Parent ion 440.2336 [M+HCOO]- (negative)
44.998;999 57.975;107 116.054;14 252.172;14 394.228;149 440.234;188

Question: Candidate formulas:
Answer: C19H33N5O2S (-0.3 ppm), C18H35ClFN3O3 (+0.8 ppm), C18H37NO6S (+3.1 ppm), C17H38N3O3PS (-4.4 ppm); 19 CHNOPSFCl formulas within 5 ppm
Question: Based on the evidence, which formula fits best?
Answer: C19H33N5O2S
Question: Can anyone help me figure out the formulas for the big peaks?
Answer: 394.228 C19H32N5O2S-
Question: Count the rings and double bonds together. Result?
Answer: 6
Question: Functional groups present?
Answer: tertiary amine, urea, morpholine
Question: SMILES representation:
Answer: CC(C)(C)c1nnc(CNC(=O)NCC2(N3CCOCC3)CCCCC2)s1
Question: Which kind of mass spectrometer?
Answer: Orbitrap ID-X, MSn scans merged into one pseudo-MS2
Question: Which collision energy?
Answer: merged NCE 15/20/40/60
